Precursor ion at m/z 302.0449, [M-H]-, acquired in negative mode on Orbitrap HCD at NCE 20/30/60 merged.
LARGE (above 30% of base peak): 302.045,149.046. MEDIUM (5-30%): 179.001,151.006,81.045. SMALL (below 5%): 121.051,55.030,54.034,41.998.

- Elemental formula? C13H10ClN5O2
- Structural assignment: Cn1nccc1C(=O)Nc1nnc(-c2ccccc2Cl)o1
